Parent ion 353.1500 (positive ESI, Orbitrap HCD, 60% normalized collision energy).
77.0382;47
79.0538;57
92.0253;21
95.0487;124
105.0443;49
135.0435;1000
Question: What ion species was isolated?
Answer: [M+H]+
Question: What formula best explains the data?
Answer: C20H20N2O4
Question: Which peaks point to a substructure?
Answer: 135.0435 = methylenedioxybenzyl or methoxybenzoyl, 77.0382 = phenyl
Question: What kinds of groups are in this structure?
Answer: ester; amide; methoxy; benzene ring; indole
Question: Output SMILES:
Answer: COC(=O)C(Cc1c[nH]c2ccccc12)NC(=O)c1ccccc1OC
